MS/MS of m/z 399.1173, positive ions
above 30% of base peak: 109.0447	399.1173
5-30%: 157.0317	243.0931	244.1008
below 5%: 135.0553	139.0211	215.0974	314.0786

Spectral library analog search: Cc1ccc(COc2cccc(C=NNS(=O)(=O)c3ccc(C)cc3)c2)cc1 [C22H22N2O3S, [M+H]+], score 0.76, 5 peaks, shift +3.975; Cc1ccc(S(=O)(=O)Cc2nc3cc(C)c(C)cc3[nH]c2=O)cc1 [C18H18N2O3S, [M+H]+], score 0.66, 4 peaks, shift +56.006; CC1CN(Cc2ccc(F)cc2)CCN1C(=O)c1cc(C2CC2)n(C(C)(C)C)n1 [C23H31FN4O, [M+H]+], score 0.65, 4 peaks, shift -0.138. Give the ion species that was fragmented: [M+H]+. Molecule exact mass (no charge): 398.1100. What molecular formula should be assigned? C21H19FN2O3S. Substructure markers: 109.0447 = fluorobenzyl. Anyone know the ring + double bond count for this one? 13. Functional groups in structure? sulfonamide, benzene ring, aryl fluoride. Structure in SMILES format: Cc1ccc(S(=O)(=O)NN=Cc2ccc(OCc3ccccc3F)cc2)cc1. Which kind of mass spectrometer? Orbitrap ID-X. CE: NCE 20.
